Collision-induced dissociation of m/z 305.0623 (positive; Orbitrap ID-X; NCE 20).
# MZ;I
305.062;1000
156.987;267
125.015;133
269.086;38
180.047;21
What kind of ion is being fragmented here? [M+H]+
Molecular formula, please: C14H13ClN4S
Candidate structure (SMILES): Cc1cc(C)n2c(SCc3ccccc3Cl)nnc2n1
